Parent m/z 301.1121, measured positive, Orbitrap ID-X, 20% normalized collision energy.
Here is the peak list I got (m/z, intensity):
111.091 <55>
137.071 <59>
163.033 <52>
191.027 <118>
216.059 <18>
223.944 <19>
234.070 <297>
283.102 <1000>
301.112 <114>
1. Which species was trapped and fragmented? [M+H]+
2. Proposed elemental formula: C15H16N4OS
3. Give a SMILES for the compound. O=C(Cc1csc(-n2cccc2)n1)NCCn1cccc1
